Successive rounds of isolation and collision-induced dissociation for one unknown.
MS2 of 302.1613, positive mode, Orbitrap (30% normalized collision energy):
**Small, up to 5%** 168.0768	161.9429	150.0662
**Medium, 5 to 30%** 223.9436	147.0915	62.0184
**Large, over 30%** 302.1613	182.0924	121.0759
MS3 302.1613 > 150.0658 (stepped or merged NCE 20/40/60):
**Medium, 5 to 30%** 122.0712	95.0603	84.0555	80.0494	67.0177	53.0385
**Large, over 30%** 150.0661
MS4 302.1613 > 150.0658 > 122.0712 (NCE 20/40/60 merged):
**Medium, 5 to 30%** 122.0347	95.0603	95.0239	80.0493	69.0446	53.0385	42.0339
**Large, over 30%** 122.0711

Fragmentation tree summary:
C15H20N5O2+ -(C8H12N2O)-> C7H8N3O+ -(CO)-> C6H8N3+
Adduct:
[M+H]+
Write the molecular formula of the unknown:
C15H19N5O2
Structure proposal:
COCc1cc(=O)nc(N2CCN(c3ccccn3)CC2)[nH]1
